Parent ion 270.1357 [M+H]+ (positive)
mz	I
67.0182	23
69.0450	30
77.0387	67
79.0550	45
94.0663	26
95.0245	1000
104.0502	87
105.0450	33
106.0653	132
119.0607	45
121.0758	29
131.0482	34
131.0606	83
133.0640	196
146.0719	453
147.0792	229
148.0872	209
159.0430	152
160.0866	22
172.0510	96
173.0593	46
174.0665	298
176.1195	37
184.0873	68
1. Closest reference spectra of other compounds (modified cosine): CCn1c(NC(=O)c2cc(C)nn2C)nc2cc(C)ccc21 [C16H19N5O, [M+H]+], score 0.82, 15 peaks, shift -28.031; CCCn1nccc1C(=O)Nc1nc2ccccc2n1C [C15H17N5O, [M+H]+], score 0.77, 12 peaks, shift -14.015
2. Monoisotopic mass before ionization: 269.1277
3. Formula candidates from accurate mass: C11H16FN5O2 (-1.4 ppm), C14H15N5O (+2.8 ppm), C13H20ClN3O (-4.0 ppm), C9H15F4N5 (+7.7 ppm), C11H21F2NO2S (+8.6 ppm); 16 CHNOPSFCl formulas within 10 ppm
4. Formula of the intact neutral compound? C14H15N5O
5. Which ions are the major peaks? 174.0665 C9H8N3O+; 146.0719 C8H8N3+; 95.0245 C4H3N2O+
6. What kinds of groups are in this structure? amide; benzene ring; imidazole; pyrazole
7. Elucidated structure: CCn1c(NC(=O)c2cc[nH]n2)nc2cc(C)ccc21
8. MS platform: Bruker timsTOF Pro 2
9. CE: 60 eV
10. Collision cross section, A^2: 160.6
